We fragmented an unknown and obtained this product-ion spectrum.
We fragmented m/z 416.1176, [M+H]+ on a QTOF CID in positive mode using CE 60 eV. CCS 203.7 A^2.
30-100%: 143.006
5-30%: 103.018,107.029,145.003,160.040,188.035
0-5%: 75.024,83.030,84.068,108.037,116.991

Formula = C21H19ClFN3O3
Name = 5-{4-[(2-chloro-6-fluorophenyl)methyl]piperazine-1-carbonyl}-2-methyl-2,3-dihydro-1H-isoindole-1,3-dione
Smiles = CN1C(=O)c2ccc(C(=O)N3CCN(Cc4c(F)cccc4Cl)CC3)cc2C1=O
